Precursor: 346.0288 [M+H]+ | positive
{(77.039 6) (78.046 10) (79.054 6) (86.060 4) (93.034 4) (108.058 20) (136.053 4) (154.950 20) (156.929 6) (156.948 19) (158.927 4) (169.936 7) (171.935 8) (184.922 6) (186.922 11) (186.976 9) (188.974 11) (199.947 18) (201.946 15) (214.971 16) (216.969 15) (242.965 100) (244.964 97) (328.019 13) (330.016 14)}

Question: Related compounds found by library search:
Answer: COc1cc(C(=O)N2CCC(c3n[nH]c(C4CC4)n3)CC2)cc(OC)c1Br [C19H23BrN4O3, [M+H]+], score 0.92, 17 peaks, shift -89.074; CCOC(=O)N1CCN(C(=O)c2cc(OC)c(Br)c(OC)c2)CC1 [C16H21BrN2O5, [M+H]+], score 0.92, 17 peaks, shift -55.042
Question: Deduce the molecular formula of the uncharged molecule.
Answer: C13H16BrNO5
Question: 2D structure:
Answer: COc1cc(C(=O)NCC(C)C(=O)O)cc(OC)c1Br
Question: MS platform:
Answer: Bruker timsTOF Pro 2
Question: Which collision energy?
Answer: 20/40/60 eV combined
Question: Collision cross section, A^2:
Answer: 173.8
